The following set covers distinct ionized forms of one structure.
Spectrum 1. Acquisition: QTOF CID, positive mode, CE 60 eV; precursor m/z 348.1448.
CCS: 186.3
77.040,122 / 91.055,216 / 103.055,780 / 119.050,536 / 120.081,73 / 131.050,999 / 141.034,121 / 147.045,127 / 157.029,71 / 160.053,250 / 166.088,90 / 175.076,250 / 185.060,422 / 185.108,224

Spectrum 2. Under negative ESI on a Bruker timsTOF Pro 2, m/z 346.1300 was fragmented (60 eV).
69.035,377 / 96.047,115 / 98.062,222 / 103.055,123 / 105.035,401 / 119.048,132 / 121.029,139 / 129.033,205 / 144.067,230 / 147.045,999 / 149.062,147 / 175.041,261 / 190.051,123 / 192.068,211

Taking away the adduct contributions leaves 347.1375 from 348.1448 as [M+H]+; 347.1373 from 346.1300 as [M-H]-.
1. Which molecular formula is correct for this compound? C18H21NO6
2. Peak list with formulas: from the [M+H]+ precursor, 185.060 C12H9O2+; 175.076 C11H11O2+; 131.050 C9H7O+; 119.050 C8H7O+; 103.055 C8H7+
3. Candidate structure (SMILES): C1CN(C(=O)C2CC2c2ccc3c(c2)OCCO3)CCC1(O)C(=O)O
